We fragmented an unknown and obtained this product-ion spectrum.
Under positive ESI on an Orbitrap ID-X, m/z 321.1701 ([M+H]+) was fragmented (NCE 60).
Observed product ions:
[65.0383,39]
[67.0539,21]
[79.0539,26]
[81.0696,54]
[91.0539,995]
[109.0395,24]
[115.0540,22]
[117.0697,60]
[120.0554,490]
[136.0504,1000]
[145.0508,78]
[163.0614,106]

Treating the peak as [M+H]+ leaves a neutral of 321.1701 - 1.0073 = 320.1628 Da.
5 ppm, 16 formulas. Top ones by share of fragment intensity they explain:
C14H20F4N4 +1.3 ppm, 58%
C9H18F2N10O -1.5 ppm, 93%
C12H17FN10 +2.0 ppm, 61%
C19H20N4O -2.8 ppm, 100%
C11H22ClFN8 -3.7 ppm, 43%
C19H20N4O (-2.8 ppm, RDBE 12) gives the best fit to the product ions.
MS2 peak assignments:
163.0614 C7H7N4O+, loss of C12H14
145.0508 C7H5N4+, loss of C12H16O
120.0554 C6H6N3+, loss of C13H15NO
117.0697 C9H9+, loss of C10H12N4O
91.0539 C7H7+, loss of C12H14N4O; benzyl/tropylium
81.0696 C6H9+, loss of C13H12N4O
65.0383 C5H5+, loss of C14H16N4O
Match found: C19H20N4O / O=C(NCC1(Cc2ccccc2)CCC1)c1nccn2ccnc12
